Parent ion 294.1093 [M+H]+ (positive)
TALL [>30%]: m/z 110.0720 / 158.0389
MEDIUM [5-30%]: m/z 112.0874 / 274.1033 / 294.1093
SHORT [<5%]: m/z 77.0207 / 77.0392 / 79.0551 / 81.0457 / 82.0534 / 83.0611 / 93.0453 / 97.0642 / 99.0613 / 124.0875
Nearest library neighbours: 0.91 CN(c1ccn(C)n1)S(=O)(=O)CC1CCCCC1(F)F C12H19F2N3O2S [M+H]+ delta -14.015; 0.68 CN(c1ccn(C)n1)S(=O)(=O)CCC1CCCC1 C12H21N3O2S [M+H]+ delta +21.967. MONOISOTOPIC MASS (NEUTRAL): 293.1010. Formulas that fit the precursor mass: C16H14F3NO (-2.5 ppm), C11H17F2N3O2S (+3.6 ppm), C7H17F2N3O7 (-4.9 ppm), C16H20ClNS (+5.2 ppm), C6H18ClF2N7S (+6.6 ppm); 33 CHNOPSFCl formulas within 10 ppm. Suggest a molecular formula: C11H17F2N3O2S. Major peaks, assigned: 274.1033 C11H17FN3O2S+, 112.0874 C5H10N3+. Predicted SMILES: CN(c1ccn(C)n1)S(=O)(=O)CC1C(C)(C)C1(F)F. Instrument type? Bruker timsTOF Pro 2. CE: stepped 20/40/60 eV.
